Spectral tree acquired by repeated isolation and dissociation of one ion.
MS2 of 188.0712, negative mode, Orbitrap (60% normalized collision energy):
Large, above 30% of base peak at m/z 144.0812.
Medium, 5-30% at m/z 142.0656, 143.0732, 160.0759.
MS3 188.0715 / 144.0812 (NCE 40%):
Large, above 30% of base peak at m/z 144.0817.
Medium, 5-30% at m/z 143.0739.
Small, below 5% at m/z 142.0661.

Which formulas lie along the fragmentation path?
C11H10NO2-, minus CO2 gives C10H10N-
ADDUCT: [M-H]-
FORMULA: C11H11NO2
SMILES: Cc1ccc2[nH]c(C(=O)O)c(C)c2c1
